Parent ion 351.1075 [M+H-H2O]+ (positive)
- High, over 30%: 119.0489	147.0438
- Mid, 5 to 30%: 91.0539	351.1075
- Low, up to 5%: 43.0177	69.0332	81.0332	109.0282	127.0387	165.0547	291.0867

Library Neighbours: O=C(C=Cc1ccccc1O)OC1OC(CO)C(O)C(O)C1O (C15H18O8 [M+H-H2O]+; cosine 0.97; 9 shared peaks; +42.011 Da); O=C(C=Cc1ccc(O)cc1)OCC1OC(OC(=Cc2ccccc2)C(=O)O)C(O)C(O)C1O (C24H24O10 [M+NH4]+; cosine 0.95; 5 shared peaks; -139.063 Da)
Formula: C17H20O9
Neutral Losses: C2H4O2 (acetic acid) to 291.0867
Diagnostic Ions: 147.0438 = coumaroyl acylium, 91.0539 = benzyl/tropylium
Class: Phenylpropanoids and polyketides > Cinnamic acids and derivatives > Hydroxycinnamic acids and derivatives
Groups: ester, phenol, alcohol, benzene ring
Smiles: CC(=O)OC1C(O)C(CO)OC(O)C1OC(=O)C=Cc1ccc(O)cc1
Name: [4-acetyloxy-2,5-dihydroxy-6-(hydroxymethyl)oxan-3-yl] (E)-3-(4-hydroxyphenyl)prop-2-enoate
Instrument: Orbitrap ID-X
Collision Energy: stepped or merged NCE 15/20/30/60
